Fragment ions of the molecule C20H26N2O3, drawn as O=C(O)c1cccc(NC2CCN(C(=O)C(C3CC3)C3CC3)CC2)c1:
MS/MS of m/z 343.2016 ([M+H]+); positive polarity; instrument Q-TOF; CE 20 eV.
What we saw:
219.0767 100 C11H11N2O3+
343.2021 52 C20H27N2O3+
247.1081 28 C13H15N2O3+
95.0856 22 C7H11+
84.0812 20 C5H10N+
221.1289 11 C12H17N2O2+
206.1544 9 C13H20NO+
202.0866 9 C12H12NO2+
